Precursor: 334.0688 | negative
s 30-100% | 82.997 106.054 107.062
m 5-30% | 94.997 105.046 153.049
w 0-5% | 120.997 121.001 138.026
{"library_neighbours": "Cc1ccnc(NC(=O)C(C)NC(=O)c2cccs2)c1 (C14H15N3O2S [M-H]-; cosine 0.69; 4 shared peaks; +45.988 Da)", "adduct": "[M-H]-", "formula": "C15H17N3O2S2", "precursor_ion": "C15H16N3O2S2-", "fragments": "153.049 C7H9N2S-, 138.026 C6H6N2S-, 120.997 C6H3NS-, 107.062 C6H7N2-, 106.054 C6H6N2-, 105.046 C6H5N2-, 94.997 C5H3S-, 82.997 C4H3S-", "name": "N-{4-[(methylsulfanyl)methyl]pyridin-2-yl}-2-[(thiophen-2-yl)formamido]propanamide", "smiles": "CSCc1ccnc(NC(=O)C(C)NC(=O)c2cccs2)c1", "instrument": "Bruker timsTOF Pro 2", "collision_energy": "60 eV", "ccs": "185.4"}
